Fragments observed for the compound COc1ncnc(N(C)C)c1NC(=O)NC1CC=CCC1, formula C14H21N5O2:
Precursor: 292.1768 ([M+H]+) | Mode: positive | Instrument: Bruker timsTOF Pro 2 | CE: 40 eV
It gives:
195.088: 25 (C8H11N4O2+); 180.065: 26 (C7H8N4O2+); 169.109: 44 (C7H13N4O+); 167.093: 5 (C7H11N4O+); 154.085: 100; 153.077: 2 (C6H9N4O+); 151.062: 8 (C6H7N4O+); 151.038: 7 (C6H5N3O2+); 139.062: 22 (C5H7N4O+); 137.057: 2; 125.059: 25; 110.072: 2 (C5H8N3+); 81.070: 7 (C6H9+); 79.054: 3 (C6H7+)
Ion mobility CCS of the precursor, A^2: 171.8
